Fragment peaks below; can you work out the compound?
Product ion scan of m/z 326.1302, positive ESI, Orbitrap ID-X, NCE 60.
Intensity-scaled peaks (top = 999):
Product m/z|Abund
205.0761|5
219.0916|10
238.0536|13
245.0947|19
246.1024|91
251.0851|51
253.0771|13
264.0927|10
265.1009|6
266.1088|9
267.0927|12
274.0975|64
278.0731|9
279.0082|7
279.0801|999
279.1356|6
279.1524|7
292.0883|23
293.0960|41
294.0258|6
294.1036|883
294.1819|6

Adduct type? [M+H]+. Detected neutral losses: CH4O (methanol) to 294.1036. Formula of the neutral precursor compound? C18H16FN3O2. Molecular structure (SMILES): COC(=O)c1cnc2nc(C)ccc2c1Nc1cc(F)ccc1C.
